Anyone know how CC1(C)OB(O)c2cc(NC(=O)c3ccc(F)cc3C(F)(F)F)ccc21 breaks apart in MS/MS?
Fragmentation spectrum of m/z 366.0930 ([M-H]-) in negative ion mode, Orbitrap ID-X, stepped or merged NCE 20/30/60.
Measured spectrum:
| m/z | rel. int. |
|---|---|
| 42.9994 | 5 |
| 143.0113 | 9 |
| 163.0174 | 69 |
| 187.0442 | 4 |
| 202.0676 | 65 |
| 219.0344 | 5 |
| 346.0856 | 9 |
| 366.0919 | 100 |
